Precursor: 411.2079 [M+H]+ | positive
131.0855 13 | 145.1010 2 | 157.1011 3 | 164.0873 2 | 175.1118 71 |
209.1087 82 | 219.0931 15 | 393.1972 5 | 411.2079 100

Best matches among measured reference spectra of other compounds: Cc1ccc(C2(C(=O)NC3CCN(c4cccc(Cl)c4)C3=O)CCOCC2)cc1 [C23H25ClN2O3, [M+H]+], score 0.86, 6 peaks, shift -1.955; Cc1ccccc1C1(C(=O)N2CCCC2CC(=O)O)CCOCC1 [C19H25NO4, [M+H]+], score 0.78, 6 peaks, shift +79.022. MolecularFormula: C24H27FN2O3. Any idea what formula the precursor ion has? C24H28FN2O3+. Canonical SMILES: Cc1ccccc1C1(C(=O)NC2CCCN(c3ccccc3F)C2=O)CCOCC1. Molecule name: N-[1-(2-fluorophenyl)-2-oxopiperidin-3-yl]-4-(2-methylphenyl)oxane-4-carboxamide. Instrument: Orbitrap ID-X. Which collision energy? NCE 15%.
